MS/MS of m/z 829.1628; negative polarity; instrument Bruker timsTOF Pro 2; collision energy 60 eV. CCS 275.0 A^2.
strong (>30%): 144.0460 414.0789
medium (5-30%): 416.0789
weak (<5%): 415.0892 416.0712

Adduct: [2M-H]-
Neutral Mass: 415.0854
Formula: C21H19Cl2N3O2
Fragments: 144.0460 C9H6NO-
Smiles: c12ccccc1cc(C(=O)NC1CCCN(c3ccc(Cl)cc3Cl)C1)[nH]c2=O
